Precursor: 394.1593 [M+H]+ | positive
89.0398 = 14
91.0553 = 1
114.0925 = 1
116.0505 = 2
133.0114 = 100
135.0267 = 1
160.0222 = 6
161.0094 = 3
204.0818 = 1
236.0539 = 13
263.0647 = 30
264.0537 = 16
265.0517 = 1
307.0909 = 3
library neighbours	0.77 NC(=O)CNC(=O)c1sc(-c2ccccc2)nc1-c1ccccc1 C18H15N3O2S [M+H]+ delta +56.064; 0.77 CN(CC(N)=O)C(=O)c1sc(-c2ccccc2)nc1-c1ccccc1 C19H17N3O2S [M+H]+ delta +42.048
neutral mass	393.1511
candidate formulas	C22H23N3O2S (+2.4 ppm), C15H28N3O5PS (+8.4 ppm), C20H22F3N3S (+8.6 ppm); 117 CHNOPSFCl formulas within 10 ppm
formula	C22H23N3O2S
smiles	O=C(NCCN1CCOCC1)c1sc(-c2ccccc2)nc1-c1ccccc1
instrument	Bruker timsTOF Pro 2
collision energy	60 eV
ccs	201.6
